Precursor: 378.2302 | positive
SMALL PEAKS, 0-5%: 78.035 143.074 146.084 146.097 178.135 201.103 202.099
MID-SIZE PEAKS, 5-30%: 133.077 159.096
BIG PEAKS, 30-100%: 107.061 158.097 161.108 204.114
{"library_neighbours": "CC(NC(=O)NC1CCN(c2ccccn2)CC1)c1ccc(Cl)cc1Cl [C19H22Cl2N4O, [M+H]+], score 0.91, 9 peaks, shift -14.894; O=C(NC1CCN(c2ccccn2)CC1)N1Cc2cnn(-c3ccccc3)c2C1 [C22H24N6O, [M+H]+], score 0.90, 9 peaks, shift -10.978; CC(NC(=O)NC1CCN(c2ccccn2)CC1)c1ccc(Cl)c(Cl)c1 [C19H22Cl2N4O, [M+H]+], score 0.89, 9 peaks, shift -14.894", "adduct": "[M+H]+", "neutral_mass": "377.2216", "candidate_formulas": "C10H30F2N9O2P (+0.3 ppm), C16H32ClF4N3 (+2.2 ppm), C22H27N5O (+3.6 ppm), C17H33FN3O3P (-3.8 ppm); 32 CHNOPSFCl formulas within 10 ppm", "formula": "C22H27N5O", "groups": "urea, benzene ring, pyridine, indole, piperidine", "smiles": "Cc1cccc2[nH]cc(CCNC(=O)NC3CCN(c4ccccn4)CC3)c12", "name": "3-[2-(4-methyl-1H-indol-3-yl)ethyl]-1-[1-(pyridin-2-yl)piperidin-4-yl]urea", "instrument": "Bruker timsTOF Pro 2", "collision_energy": "40 eV"}
